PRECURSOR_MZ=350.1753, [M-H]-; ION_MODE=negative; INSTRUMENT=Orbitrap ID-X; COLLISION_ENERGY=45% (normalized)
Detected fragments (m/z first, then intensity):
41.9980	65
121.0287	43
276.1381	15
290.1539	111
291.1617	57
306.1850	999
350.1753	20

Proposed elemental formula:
C22H25NO3
Main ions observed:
306.1850 C21H24NO-, 291.1617 C20H21NO-, 290.1539 C20H20NO-, 121.0287 C7H5O2-, 41.9980 CNO-
Neutral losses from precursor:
CO2 (carbon dioxide) to 306.1850
Equivalents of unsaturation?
11
So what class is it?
Benzenoids > Tetralins
So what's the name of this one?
Tamibarotene
Which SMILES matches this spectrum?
CC1(C)CCC(C)(C)c2cc(NC(=O)c3ccc(C(=O)O)cc3)ccc21
